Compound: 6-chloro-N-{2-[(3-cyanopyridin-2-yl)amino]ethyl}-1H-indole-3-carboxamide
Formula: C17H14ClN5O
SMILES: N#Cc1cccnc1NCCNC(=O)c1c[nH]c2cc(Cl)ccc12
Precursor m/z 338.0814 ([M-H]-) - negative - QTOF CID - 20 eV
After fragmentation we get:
# MZ	Relative	Ion
150.012	100	C8H5ClN-
161.083	20	C8H9N4-
187.062	13	C9H7N4O-
219.032	8
338.081	83	C17H13ClN5O-
CCS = 185.0
